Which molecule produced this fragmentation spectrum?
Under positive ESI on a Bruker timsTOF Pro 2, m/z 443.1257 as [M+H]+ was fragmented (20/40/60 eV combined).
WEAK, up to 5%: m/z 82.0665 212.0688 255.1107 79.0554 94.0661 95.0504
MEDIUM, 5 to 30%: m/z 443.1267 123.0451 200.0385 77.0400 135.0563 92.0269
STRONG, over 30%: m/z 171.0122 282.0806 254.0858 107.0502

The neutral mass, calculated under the [M+H]+ assumption, is 443.1257 - 1.0073 = 442.1184 Da.
Elemental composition C20H21F3N2O4S (+2.3 ppm, RDBE 10), picked from 310 formulas within 10 ppm.
Annotated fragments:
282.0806 C13H16NO4S+, loss of C7H6F3N
255.1107 C13H14F3N2+, loss of C7H8O4S
212.0688 C11H9F3N+, loss of C9H13NO4S
82.0665 C5H8N+, loss of C15H14F3NO4S
Annotated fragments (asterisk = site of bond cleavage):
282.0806 *C(=O)C1CCN(S(=O)(=O)c2ccc(OC)cc2)CC1
82.0665 *C1CCN(*)CC1
Confirmed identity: 1-(4-methoxybenzenesulfonyl)-N-[4-(trifluoromethyl)phenyl]piperidine-4-carboxamide, C20H21F3N2O4S, COc1ccc(S(=O)(=O)N2CCC(C(=O)Nc3ccc(C(F)(F)F)cc3)CC2)cc1
